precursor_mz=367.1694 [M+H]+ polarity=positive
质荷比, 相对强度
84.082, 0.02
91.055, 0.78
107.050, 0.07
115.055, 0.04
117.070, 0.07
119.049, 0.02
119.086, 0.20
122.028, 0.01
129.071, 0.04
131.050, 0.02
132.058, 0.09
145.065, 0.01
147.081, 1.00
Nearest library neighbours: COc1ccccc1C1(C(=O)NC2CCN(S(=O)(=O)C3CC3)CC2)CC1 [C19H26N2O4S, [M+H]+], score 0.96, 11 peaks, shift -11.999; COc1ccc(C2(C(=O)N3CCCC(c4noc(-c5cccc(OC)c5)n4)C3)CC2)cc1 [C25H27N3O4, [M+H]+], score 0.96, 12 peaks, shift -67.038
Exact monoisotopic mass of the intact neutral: 366.1613
What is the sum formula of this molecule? C18H26N2O4S
Fragment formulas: 147.081 C10H11O+; 132.058 C9H8O+; 129.071 C10H9+; 119.086 C9H11+; 117.070 C9H9+; 115.055 C9H7+; 107.050 C7H7O+; 91.055 C7H7+
Q: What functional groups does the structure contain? amide; methoxy; sulfonamide; benzene ring; piperidine
Annotation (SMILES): CCS(=O)(=O)N1CCC(NC(=O)C2(c3ccccc3OC)CC2)CC1
Which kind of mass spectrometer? Bruker timsTOF Pro 2
Collision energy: 40 eV
CCS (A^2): 181.6
